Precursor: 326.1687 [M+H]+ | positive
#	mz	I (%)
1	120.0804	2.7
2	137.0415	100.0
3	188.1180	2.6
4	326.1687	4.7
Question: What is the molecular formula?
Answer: C19H23N3S
Question: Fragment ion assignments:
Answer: 137.0415 C8H9S+
Question: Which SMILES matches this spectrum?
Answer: CSc1ccc(CN2CCC3CN(c4ccccn4)CC32)cc1
Question: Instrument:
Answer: Orbitrap ID-X
Question: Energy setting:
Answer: 30% (normalized)
